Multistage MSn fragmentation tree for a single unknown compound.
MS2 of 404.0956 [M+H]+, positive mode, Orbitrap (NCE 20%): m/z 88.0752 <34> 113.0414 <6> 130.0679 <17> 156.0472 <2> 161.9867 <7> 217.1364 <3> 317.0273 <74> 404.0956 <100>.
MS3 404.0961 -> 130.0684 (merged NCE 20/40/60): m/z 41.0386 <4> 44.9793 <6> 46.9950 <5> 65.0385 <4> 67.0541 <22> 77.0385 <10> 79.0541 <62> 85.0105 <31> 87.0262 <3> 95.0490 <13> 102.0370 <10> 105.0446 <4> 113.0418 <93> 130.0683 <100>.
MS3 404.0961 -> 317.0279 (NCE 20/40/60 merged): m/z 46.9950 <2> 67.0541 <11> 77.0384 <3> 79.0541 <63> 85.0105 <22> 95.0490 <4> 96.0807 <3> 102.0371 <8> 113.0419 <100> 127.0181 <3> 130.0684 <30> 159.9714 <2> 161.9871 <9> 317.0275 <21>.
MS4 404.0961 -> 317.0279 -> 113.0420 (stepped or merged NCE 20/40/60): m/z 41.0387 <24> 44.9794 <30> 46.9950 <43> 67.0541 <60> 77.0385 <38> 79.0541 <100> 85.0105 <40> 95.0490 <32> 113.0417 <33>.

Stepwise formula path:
C17H24Cl2N3O2S+ -(C11H12Cl2N2O2)-> C6H12NS+
C17H24Cl2N3O2S+ -(C4H9NO)-> C13H15Cl2N2OS+ -(C7H6Cl2N2O)-> C6H9S+
Assigned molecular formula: C17H23Cl2N3O2S. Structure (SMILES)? O=C(NCC1(N2CCOCC2)CCSCC1)Nc1ccc(Cl)c(Cl)c1.
